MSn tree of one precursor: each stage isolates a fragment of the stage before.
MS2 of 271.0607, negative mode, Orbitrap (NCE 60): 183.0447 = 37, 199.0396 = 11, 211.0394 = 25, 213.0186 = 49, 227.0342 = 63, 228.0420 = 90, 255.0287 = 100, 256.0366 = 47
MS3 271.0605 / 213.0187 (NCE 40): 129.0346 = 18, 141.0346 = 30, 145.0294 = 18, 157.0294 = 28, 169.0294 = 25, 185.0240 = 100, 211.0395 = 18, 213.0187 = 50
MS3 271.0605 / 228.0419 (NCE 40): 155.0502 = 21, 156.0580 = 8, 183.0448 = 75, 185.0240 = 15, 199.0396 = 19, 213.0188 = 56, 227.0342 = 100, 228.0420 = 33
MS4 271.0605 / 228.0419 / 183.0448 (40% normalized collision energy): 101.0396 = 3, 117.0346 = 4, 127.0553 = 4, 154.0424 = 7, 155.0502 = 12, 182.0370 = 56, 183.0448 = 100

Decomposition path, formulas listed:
C15H11O5-, minus C3H6O gives C12H5O4-
C15H11O5-, minus C2H3O gives C13H8O4-, minus CHO2 gives C12H7O2-
{"adduct": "[M-H]-", "formula": "C15H12O5", "np_class": "Shikimates and Phenylpropanoids; Coumarins; Isocoumarins", "name": "Alternariol monomethyl ether", "smiles": "COc1cc(O)c2c(=O)oc3cc(O)cc(C)c3c2c1"}
